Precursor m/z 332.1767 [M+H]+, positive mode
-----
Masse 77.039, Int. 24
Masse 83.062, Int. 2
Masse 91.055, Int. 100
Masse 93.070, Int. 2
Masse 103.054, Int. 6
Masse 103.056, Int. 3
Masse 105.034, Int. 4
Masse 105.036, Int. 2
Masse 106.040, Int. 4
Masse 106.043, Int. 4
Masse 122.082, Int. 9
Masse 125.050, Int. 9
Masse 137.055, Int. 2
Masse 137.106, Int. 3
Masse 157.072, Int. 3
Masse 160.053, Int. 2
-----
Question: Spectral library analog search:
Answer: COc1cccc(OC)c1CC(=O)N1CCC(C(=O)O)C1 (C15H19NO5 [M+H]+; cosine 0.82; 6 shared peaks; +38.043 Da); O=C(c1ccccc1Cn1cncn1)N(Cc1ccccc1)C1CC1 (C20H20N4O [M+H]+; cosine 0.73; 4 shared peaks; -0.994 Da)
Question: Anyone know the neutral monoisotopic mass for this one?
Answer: 331.1696
Question: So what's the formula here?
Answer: C18H22FN3O2
Question: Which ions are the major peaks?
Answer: 125.050 C6H6FN2+; 122.082 C7H10N2+; 103.054 C8H7+; 91.055 C7H7+; 77.039 C6H5+
Question: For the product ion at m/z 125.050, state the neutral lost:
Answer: C12H17NO2
Question: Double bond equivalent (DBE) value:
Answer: 9
Question: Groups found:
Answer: methoxy; secondary amine; benzene ring; pyridine; pyrrolidine; aryl fluoride
Question: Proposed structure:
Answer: COc1cccc(OC)c1CNC1CCN(c2ncccc2F)C1
Question: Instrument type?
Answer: Bruker timsTOF Pro 2
Question: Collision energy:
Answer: 60 eV
Question: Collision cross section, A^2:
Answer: 173.3
